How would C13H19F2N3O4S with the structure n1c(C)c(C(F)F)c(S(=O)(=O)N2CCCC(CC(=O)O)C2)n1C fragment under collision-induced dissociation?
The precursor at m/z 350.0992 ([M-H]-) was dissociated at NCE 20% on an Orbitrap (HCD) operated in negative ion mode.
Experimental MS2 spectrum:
145.0578 39 / 209.0197 46 / 306.1091 103 / 350.0988 999
